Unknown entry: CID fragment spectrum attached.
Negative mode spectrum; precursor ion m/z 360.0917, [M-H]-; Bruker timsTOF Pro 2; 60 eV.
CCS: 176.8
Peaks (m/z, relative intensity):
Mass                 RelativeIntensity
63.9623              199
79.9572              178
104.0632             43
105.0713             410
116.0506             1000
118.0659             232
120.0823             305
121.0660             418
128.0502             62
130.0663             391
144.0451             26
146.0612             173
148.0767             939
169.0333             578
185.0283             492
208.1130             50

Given [M-H]-, one obtains M = 360.0917 + 1.0073 = 361.0990 Da.
Searched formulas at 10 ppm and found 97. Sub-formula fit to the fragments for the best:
C11H19N7O3S2 -0.3 ppm, 100%
C15H20FNO6S -1.6 ppm, 99%
C18H19NO5S +1.6 ppm, 100%
C13H20ClN5O3S +4.0 ppm, 100%
While C18H19NO5S and C11H19N7O3S2 explain an equal share of the peaks, the assignment goes to C18H19NO5S (+1.6 ppm, RDBE 10).
Consistent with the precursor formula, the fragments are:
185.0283 C8H9O3S-, loss of C10H9NO2
169.0333 C8H9O2S-, loss of C10H9NO3
148.0767 C9H10NO-, loss of C9H8O4S
130.0663 C9H8N-, loss of C9H10O5S
121.0660 C8H9O-, loss of C10H9NO4S
120.0823 C8H10N-, loss of C10H8O5S
118.0659 C8H8N-, loss of C10H10O5S
116.0506 C8H6N-, loss of C10H12O5S
105.0713 C8H9-, loss of C10H9NO5S
We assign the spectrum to 5-[(3-hydroxy-1,2,3,4-tetrahydroquinolin-1-yl)sulfonyl]-2,3-dimethylbenzoic acid, formula C18H19NO5S, SMILES c1(C)c(C)cc(S(=O)(=O)N2CC(O)Cc3ccccc32)cc1C(=O)O.
